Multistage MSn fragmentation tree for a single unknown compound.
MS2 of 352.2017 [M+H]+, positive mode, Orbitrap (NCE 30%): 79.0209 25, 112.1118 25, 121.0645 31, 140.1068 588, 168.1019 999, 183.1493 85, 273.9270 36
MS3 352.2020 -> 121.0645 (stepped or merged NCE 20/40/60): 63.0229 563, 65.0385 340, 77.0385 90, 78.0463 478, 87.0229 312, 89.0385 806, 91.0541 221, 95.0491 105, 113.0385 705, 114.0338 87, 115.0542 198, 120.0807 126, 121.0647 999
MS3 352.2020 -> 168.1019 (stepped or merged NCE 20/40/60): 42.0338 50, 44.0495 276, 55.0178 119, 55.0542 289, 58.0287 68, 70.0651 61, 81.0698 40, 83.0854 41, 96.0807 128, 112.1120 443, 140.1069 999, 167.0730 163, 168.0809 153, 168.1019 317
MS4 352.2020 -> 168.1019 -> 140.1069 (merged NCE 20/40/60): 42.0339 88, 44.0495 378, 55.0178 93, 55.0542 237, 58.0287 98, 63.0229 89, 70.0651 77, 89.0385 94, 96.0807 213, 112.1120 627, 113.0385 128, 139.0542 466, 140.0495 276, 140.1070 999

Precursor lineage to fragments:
C21H26N3O2+ -(C13H17N3O)-> C8H9O+
C21H26N3O2+ -(C12H12N2)-> C9H14NO2+ -(CO)-> C8H14NO+
formula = C21H25N3O2
smiles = O=C(CN1CCCCCCC1=O)NC(c1ccccc1)c1ccccn1
